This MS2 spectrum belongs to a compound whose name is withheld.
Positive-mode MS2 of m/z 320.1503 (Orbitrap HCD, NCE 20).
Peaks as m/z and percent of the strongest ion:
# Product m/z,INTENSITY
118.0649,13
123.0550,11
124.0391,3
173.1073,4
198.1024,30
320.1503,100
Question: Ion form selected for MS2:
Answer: [M+H]+
Question: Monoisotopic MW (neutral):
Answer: 319.1433
Question: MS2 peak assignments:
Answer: 198.1024 C12H12N3+, 173.1073 C11H13N2+, 123.0550 C6H7N2O+
Question: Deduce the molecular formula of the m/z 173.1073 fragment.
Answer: C11H13N2+
Question: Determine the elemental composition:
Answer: C18H17N5O
Question: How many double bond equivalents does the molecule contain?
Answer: 13
Question: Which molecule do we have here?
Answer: N'-[(E)-(3,5-dimethyl-1-phenyl-1H-pyrazol-4-yl)methylidene]pyridine-2-carbohydrazide
Question: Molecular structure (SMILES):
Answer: N(=Cc1c(C)nn(-c2ccccc2)c1C)NC(=O)c1ccccn1
